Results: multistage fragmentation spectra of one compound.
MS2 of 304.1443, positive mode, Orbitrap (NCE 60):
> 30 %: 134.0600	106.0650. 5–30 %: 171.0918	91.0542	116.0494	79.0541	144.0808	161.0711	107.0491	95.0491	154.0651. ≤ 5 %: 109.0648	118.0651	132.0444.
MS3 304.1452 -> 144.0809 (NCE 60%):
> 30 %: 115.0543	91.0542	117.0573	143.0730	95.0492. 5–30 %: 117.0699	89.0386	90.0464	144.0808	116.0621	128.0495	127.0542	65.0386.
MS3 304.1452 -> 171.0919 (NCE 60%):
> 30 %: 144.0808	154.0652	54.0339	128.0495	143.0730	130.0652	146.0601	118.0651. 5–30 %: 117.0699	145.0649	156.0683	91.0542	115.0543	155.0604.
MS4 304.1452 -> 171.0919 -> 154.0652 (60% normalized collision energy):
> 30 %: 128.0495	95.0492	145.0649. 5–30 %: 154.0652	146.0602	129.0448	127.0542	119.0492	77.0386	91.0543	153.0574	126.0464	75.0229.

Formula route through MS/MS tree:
C19H18N3O+ -(C9H8N2O)-> C10H10N+
C19H18N3O+ -(C8H7NO)-> C11H11N2+ -(H3N)-> C11H8N+
1. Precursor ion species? [M+H]+
2. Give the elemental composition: C19H17N3O
3. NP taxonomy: Alkaloids / Anthranilic acid alkaloids
4. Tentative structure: CN1c2ccccc2C(=O)N2CCc3c([nH]c4ccccc34)C21
5. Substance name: Evodiamine
